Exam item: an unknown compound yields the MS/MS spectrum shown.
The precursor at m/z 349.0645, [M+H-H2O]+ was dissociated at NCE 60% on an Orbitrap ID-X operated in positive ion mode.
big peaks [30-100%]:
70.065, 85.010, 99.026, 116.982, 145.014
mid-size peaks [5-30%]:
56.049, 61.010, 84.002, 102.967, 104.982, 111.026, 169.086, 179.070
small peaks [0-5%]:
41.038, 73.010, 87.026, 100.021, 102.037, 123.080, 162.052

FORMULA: C14H17F3N2O2S2
SMILES: O=C(NCC1(O)CSCCSC1)Nc1ccc(C(F)(F)F)cc1
